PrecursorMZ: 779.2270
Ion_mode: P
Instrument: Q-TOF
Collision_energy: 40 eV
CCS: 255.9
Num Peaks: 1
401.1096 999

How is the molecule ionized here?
[2M+Na]+
Molecular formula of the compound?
C19H17F3N2O3
